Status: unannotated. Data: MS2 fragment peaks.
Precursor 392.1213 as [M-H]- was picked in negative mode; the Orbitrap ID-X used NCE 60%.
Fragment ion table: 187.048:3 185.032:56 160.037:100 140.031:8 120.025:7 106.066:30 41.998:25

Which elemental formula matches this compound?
C19H18F3N3O3
Contained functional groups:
urea; carbamate; benzene ring; trifluoromethyl
Identify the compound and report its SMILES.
Cc1ccc(N2CC(CNC(=O)Nc3ccccc3C(F)(F)F)OC2=O)cc1
